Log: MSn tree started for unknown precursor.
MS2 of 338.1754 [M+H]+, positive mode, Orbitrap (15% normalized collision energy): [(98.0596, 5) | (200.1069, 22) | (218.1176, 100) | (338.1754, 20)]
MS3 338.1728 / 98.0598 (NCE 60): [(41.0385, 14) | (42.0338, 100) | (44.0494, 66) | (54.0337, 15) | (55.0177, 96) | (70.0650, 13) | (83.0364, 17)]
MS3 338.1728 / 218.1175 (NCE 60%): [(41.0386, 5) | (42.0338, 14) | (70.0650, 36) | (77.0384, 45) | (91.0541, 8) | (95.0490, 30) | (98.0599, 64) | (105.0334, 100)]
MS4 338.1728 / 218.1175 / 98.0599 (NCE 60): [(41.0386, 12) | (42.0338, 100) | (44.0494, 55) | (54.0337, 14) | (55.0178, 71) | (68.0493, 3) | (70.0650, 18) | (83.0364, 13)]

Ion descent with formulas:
C21H24NO3+, minus C16H16O2 gives C5H8NO+
C21H24NO3+, minus C8H8O gives C13H16NO2+, minus C8H8O gives C5H8NO+
FORMULA	C21H23NO3
SMILES	CN1C(CC(=O)c2ccccc2)CC(O)C1CC(=O)c1ccccc1
